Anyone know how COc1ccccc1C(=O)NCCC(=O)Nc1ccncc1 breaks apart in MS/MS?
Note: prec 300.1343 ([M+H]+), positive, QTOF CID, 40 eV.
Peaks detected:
149.071:11[C8H9N2O+] 135.044:100[C8H7O2+] 96.045:12 95.061:65[C5H7N2+] 77.039:2[C6H5+]
